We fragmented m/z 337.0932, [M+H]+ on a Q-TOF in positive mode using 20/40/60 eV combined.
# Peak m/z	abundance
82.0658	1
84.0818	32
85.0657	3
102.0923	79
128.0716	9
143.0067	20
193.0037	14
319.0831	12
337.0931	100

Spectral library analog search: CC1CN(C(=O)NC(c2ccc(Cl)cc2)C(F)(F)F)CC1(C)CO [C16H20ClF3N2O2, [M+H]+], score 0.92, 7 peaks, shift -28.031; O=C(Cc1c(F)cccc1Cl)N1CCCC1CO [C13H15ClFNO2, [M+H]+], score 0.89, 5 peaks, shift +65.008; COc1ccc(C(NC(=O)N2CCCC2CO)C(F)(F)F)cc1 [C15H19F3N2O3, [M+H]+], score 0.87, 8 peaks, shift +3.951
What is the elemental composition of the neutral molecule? C14H16ClF3N2O2
Exercise: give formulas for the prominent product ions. 193.0037 C8H5ClF3+; 102.0923 C5H12NO+; 84.0818 C5H10N+
Rings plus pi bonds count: 6
SMILES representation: C1CCC(CO)N1C(=O)NC(c1ccc(Cl)cc1)C(F)(F)F
Identified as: (2S)-N-[1-(4-chlorophenyl)-2,2,2-trifluoroethyl]-2-(hydroxymethyl)pyrrolidine-1-carboxamide
